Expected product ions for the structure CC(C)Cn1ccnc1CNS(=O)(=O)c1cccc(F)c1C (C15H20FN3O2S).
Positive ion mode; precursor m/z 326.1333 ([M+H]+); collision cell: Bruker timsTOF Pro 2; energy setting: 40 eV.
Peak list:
81.0467  53, 83.0612  14 C4H7N2+, 95.0618  17, 96.0600  5, 96.0817  14, 109.0460  4 C7H6F+, 109.0766  3, 110.0972  6, 122.0843  6 C7H10N2+, 137.1078  100 C8H13N2+
